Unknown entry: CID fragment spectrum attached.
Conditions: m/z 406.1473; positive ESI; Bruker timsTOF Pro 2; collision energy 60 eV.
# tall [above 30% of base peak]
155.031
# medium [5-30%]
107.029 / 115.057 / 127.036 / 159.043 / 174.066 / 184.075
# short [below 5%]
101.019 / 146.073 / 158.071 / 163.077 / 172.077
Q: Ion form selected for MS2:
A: [M+H]+
Q: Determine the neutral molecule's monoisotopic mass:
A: 405.1388
Q: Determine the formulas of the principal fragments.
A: 184.075 C12H10NO+, 174.066 C11H10O2+, 159.043 C10H7O2+, 158.071 C11H10O+, 155.031 C8H5F2O+, 127.036 C7H5F2+, 107.029 C7H4F+
Q: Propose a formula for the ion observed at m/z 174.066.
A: C11H10O2+
Q: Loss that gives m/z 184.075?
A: C9H12F2O4
Q: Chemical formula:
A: C21H21F2NO5
Q: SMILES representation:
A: COc1cc2c(cc1OC)C(CC(=O)O)N(C(=O)c1cc(F)c(C)cc1F)CC2
